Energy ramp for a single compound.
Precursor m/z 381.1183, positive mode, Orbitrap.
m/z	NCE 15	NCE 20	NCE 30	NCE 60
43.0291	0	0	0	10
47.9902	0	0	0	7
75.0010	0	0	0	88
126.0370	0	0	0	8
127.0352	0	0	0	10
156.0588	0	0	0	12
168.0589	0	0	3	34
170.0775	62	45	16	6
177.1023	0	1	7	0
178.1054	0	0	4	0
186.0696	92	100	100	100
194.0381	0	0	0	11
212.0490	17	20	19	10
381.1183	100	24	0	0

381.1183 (C17H19F2N4O2S+) dominates at low energy and 186.0696 (C7H12N3OS+) at high energy.
1. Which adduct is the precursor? [M+H]+
2. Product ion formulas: 212.0490 C8H10N3O2S+, 194.0381 C8H8N3OS+, 186.0696 C7H12N3OS+, 170.0775 C9H10F2N+, 168.0589 C7H10N3S+, 156.0588 C6H10N3S+, 43.0291 CH3N2+
3. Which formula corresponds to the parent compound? C17H18F2N4O2S
4. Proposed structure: c1cc(F)c(C2CC2NC(=O)Nc2nnc(C3CCOCC3)s2)c(F)c1
